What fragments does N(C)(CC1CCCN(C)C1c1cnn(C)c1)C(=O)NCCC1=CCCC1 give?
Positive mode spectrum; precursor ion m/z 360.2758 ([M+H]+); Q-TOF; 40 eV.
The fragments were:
94.0659=4 "C6H8N+";
95.0610=55 "C5H7N2+";
96.0809=6 "C6H10N+";
108.0816=7 "C7H10N+";
110.0971=21 "C7H12N+";
135.0924=100 "C8H11N2+";
149.1079=20 "C9H13N2+";
161.1082=18 "C10H13N2+";
163.1241=3 "C10H15N2+";
180.1505=23 "C10H18N3+";
181.1342=3 "C10H17N2O+";
192.1503=68 "C11H18N3+"
CCS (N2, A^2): 194.1
